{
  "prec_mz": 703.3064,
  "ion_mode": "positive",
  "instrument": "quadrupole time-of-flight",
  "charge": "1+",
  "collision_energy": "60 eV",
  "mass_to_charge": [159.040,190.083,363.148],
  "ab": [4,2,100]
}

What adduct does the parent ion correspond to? [2M+Na]+. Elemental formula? C20H21FN2O2. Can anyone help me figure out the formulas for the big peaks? 363.148 C20H21FN2NaO2+. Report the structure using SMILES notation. c1c(C(=O)N(C)C)cccc1C(=O)N1CC(C)Cc2cccc(F)c21.
